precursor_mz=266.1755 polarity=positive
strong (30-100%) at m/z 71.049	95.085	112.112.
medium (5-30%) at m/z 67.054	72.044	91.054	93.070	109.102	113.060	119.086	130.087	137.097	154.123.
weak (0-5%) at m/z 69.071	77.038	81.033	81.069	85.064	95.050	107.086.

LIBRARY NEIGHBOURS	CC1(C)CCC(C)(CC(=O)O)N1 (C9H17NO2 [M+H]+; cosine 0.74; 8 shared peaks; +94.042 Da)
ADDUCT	[M+H-NH3]+
CANDIDATE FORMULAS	C15H26N2O3 (+1.5 ppm), C13H28F2N2S (+2.3 ppm), C12H27FN2O4 (-2.5 ppm), C15H29ClF2 (+7.8 ppm); 10 CHNOPSFCl formulas within 10 ppm
FORMULA	C15H26N2O3
PRECURSOR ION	C15H24NO3+
SMILES	NC(=O)CC(NC(=O)CC1CCCO1)C1CCCCC1
NAME	3-cyclohexyl-3-[2-(oxolan-2-yl)acetamido]propanamide
INSTRUMENT	Bruker timsTOF Pro 2
COLLISION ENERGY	40 eV
CCS	161.1
